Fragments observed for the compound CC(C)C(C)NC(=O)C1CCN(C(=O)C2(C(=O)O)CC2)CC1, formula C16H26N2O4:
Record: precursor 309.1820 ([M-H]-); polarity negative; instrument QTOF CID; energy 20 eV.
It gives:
MAJOR [>30%]: 265.193 [C15H25N2O2-]. MODERATE [5-30%]: 84.047 [C4H6NO-], 152.108 [C9H14NO-], 180.140 [C11H18NO-], 309.183 [C16H25N2O4-].
